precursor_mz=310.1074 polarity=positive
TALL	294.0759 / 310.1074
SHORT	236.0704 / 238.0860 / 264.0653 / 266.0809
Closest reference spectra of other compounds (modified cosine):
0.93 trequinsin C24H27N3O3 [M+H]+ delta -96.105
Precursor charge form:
[M+H]+
Neutral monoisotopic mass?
309.1001
Possible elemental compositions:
C18H15NO4 (+0.1 ppm), C8H19ClF3N5S (-0.2 ppm), C12H24NO2PS2 (+4.9 ppm); 25 CHNOPSFCl formulas within 5 ppm
Which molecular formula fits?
C18H15NO4
Top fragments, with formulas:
294.0759 C17H12NO4+, 266.0809 C16H12NO3+
Present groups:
methoxy, benzene ring, pyridine
Translate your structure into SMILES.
COc1cccc2c(=O)cc(-c3ccc4c(c3)OCO4)n(C)c12
Which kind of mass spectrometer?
Orbitrap ID-X
Collision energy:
merged NCE 20/60
